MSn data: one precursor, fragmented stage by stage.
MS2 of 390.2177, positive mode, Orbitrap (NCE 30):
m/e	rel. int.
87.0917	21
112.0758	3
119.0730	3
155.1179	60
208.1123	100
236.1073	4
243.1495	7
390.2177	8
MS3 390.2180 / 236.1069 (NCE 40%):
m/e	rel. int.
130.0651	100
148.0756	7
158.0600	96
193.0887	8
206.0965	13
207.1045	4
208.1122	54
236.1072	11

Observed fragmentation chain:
C24H28N3O2+, minus C8H14N2O gives C16H14NO+
Q: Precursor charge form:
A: [M+H]+
Q: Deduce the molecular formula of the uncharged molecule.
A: C24H27N3O2
Q: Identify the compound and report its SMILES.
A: O=C(C1CC1)N1CCN(C(=O)C(c2ccccc2)N2CCc3ccccc32)CC1
